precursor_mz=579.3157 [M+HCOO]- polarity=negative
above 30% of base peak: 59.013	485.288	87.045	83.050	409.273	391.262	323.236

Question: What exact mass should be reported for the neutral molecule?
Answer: 534.3193
Question: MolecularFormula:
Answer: C30H46O8
Question: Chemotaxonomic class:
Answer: Prenol lipids / Sesterterpenoids
Question: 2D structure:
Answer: CC1(CO)CC(O)C2(C(=O)O)CCC34CC3(C=CC3C5(C)C(O)C(O)C(O)C(C)(CO)C5CCC34C)C2C1
Question: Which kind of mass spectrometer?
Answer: Orbitrap ID-X
Question: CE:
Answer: 60% (normalized)
